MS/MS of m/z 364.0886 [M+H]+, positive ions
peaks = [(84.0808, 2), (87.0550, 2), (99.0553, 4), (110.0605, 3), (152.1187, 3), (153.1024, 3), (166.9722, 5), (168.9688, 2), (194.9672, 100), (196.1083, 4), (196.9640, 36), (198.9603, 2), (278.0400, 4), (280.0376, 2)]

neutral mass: 363.0808
candidate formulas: C17H18ClN3O2S (+1.4 ppm), C15H23ClNO3PS (-3.2 ppm), C17H12F3N3O3 (-4.8 ppm), C18H19ClNO3P (+6.1 ppm), C20H14FN3OS (-7.8 ppm); 117 CHNOPSFCl formulas within 10 ppm
formula: C17H18ClN3O2S
fragments: 196.1083 C9H14N3O2+, 194.9672 C9H4ClOS+, 166.9722 C8H4ClS+
smiles: O=C(c1cc2c(Cl)cccc2s1)N1CCCC(N2CCNC2=O)C1
instrument: Bruker timsTOF Pro 2
collision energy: 40 eV
ccs: 182.5
